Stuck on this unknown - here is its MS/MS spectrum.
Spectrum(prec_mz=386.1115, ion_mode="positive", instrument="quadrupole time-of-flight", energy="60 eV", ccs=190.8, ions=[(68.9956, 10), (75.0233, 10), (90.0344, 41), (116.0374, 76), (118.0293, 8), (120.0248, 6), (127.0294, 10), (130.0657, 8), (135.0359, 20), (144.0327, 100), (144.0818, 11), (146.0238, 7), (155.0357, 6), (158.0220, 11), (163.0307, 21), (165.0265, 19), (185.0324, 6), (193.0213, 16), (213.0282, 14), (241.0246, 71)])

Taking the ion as [M+H]+, the neutral mass is 386.1115 - 1.0073 = 385.1042 Da.
Only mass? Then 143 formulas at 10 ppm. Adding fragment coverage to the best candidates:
C21H18F2NO2P -0.3 ppm, 100%
C20H14F3N3O2 +1.1 ppm, 100%
C15H12FN9O3 -1.3 ppm, 100%
C16H16N7O3P -2.6 ppm, 99%
Fragment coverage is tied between C20H14F3N3O2 and C15H12FN9O3; the assignment is C20H14F3N3O2 (+1.1 ppm, RDBE 14).
Taking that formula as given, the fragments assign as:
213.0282 C9H4F3N2O+, loss of C11H11NO
193.0213 C9H3F2N2O+, loss of C11H12FNO
127.0294 C8H3N2+, loss of C12H12F3NO2
118.0293 C7H4NO+, loss of C13H11F3N2O
116.0374 C7H4N2+, loss of C13H11F3NO2
75.0233 C6H3+, loss of C14H12F3N3O2
68.9956 CF3+, loss of C19H15N3O2
Annotation: O=C(c1ccc(-c2noc(C(F)(F)F)n2)cc1)N1CC2(CC2)c2ccccc21, C20H14F3N3O2
